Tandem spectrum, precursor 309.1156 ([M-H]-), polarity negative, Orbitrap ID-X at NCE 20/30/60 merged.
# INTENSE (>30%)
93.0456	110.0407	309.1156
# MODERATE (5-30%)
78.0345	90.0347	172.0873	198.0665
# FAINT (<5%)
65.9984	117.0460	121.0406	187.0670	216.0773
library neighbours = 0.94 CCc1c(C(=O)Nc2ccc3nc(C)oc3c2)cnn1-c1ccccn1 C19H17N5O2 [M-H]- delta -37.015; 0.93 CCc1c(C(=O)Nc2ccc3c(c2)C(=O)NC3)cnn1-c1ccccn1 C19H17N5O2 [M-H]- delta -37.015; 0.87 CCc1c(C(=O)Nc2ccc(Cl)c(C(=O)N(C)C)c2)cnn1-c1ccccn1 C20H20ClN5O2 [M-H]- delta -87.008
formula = C17H15FN4O
fragments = 198.0665 C11H8N3O-; 172.0873 C10H10N3-; 110.0407 C6H5FN-; 93.0456 C5H5N2-; 90.0347 C6H4N-; 78.0345 C5H4N-
groups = amide, benzene ring, pyridine, pyrazole, aryl fluoride
smiles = CCc1c(C(=O)Nc2cccc(F)c2)cnn1-c1ccccn1
